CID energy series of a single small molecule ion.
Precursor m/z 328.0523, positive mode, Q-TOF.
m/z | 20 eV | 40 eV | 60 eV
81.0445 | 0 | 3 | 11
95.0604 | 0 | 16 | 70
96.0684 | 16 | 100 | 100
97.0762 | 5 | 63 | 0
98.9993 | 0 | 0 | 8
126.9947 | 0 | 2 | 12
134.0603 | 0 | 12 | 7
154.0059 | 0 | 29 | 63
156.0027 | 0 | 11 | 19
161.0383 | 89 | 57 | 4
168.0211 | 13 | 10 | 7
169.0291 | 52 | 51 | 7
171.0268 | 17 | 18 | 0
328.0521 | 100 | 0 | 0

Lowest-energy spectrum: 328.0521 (C13H15ClN3O3S+) on top. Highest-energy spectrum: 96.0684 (C5H8N2+) on top.
adduct	[M+H]+
fragments	168.0211 C8H7ClNO+, 154.0059 C7H5ClNO+, 134.0603 C8H8NO+, 126.9947 C6H4ClO+, 97.0762 C5H9N2+, 96.0684 C5H8N2+, 95.0604 C5H7N2+, 81.0445 C4H5N2+
formula	C13H14ClN3O3S
smiles	c1(S(=O)(=O)N2CCOc3ccc(Cl)cc32)c(C)n[nH]c1C
